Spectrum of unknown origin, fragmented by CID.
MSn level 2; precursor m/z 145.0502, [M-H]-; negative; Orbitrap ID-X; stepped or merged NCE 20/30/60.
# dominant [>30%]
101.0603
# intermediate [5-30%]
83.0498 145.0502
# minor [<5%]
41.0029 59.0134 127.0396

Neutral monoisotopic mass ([M-H]-): 145.0502 + 1.0073 = 146.0575 Da
There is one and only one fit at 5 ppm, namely C6H10O4 (error -3.0 ppm, RDBE 2).
Main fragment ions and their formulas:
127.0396 C6H7O3-, loss of water (H2O)
101.0603 C5H9O2-, loss of carbon dioxide (CO2)
83.0498 C5H7O-, loss of CH2O3
41.0029 C2HO-, loss of C4H8O3
Taken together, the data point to 3-METHYLGLUTARIC ACID (C6H10O4; CC(CC(=O)O)CC(=O)O).
Chemotaxonomic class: Lipids and lipid-like molecules > Fatty Acyls > Fatty acids and conjugates
